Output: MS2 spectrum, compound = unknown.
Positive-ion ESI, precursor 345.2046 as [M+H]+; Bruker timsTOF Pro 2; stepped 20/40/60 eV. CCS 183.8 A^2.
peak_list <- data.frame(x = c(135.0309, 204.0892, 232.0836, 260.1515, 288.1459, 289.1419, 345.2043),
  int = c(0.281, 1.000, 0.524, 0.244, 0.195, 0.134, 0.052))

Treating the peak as [M+H]+ leaves a neutral of 345.2046 - 1.0073 = 344.1973 Da.
Mass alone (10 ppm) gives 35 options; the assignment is C17H24N6O2, error +3.6 ppm, RDBE 9.
Main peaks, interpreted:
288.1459 C14H18N5O2+, loss of C3H7N
260.1515 C13H18N5O+, loss of C4H7NO
232.0836 C10H10N5O2+, loss of C7H15N
204.0892 C9H10N5O+, loss of C8H15NO
135.0309 C5H3N4O+, loss of C12H22N2O
Pretty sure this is CC(C)(C)n1ncc2c(=O)[nH]c(N3CCCC3C(=O)NC3CC3)nc21 - formula checks out as C17H24N6O2.
